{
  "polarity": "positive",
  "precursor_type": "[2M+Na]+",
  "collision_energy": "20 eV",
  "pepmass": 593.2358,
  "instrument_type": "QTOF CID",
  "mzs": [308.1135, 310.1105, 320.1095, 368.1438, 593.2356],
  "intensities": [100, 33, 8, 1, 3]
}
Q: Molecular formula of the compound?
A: C13H20ClN3O2
Q: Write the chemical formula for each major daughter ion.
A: 308.1135 C13H20ClN3NaO2+
